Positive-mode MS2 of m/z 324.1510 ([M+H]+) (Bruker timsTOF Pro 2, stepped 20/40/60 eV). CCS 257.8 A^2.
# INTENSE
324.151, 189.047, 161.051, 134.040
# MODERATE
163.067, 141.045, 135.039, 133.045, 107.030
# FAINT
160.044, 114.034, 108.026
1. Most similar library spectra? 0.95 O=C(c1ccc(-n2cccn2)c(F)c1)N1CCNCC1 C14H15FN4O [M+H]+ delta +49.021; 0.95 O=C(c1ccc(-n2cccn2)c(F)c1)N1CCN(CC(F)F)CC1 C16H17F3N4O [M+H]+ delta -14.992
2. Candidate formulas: C19H18FN3O (+1.0 ppm), C11H17N9O3 (-5.3 ppm), C15H27Cl2NO2 (+5.7 ppm), C12H23FN3O4P (+8.4 ppm); 36 CHNOPSFCl formulas within 10 ppm
3. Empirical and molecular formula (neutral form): C19H18FN3O
4. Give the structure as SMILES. CCc1cccc(C)c1NC(=O)c1ccc(-n2cccn2)c(F)c1
